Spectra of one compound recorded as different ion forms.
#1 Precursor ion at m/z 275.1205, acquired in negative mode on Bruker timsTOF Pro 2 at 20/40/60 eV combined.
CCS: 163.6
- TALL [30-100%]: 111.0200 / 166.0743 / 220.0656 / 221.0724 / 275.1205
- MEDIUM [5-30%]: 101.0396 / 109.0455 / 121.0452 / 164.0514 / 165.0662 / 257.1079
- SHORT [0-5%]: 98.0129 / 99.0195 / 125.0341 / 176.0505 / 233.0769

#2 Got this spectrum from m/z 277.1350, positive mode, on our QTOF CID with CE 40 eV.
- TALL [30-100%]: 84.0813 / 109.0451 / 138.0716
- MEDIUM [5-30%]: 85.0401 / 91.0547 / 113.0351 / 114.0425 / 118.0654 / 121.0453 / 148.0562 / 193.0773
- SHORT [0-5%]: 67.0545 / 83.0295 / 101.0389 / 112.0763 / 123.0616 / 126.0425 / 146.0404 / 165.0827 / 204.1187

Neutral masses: 276.1278 from 275.1205 as [M-H]-; 276.1277 from 277.1350 as [M+H]+.
Give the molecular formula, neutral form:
C15H17FN2O2
Main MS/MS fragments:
from the [M+H]+ precursor, 138.0716 C8H9FN+; 118.0654 C8H8N+; 113.0351 C4H5N2O2+; 109.0451 C7H6F+; 84.0813 C5H10N+
SMILES:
C=CCCC1NC(=O)C(Cc2cccc(F)c2)NC1=O
